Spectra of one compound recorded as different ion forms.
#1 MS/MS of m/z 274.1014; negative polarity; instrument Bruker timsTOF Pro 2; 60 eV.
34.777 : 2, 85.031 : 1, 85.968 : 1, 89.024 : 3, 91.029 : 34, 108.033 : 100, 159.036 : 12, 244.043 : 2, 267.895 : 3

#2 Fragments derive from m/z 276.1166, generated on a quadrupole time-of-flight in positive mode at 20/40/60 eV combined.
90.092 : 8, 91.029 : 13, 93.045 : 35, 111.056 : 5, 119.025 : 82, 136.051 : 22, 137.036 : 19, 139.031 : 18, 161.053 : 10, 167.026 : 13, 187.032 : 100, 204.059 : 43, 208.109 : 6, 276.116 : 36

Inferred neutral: 275.1087 from 274.1014 as [M-H]-; 275.1093 from 276.1166 as [M+H]+
{"formula": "C11H15F2N3O3", "fragments": "from the [M+H]+ precursor, 204.059 C7H8F2N3O2+, 187.032 C7H5F2N2O2+, 119.025 C6H3N2O+, 93.045 C5H5N2+, 91.029 C5H3N2+", "smiles": "CC(C)(CO)NC(=O)Nc1ccc(OC(F)F)nc1", "name": "1-[6-(difluoromethoxy)pyridin-3-yl]-3-(1-hydroxy-2-methylpropan-2-yl)urea"}
